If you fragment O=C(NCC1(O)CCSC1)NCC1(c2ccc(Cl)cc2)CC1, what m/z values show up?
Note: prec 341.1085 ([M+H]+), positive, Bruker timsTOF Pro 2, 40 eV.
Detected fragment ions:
mz = { 99.0265,116.0529,117.0379,125.0152,129.0004,129.0693,130.0776,134.0633,137.0154,147.0110,165.0472,167.0397,182.0621,182.0734,196.0764,197.0839 };
i = { 999,125,29,76,70,42,70,36,74,32,58,69,52,123,126,90 };
ann = ["C5H7S+","C5H10NS+","C5H9OS+","C7H6Cl+","C5H5O2S+","C10H9+","C10H10+","C5H12NOS+","C8H6Cl+","","C10H10Cl+","","","C10H13ClN+","","C10H14ClN2+"]
